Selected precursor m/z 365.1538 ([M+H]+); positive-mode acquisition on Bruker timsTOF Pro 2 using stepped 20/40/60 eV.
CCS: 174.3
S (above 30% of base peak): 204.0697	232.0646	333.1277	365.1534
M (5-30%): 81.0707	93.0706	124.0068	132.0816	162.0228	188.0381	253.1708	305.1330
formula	C18H24N2O4S
smiles	COC(=O)C1CC2CCC1N(S(=O)(=O)N1CCc3ccccc3C1)C2
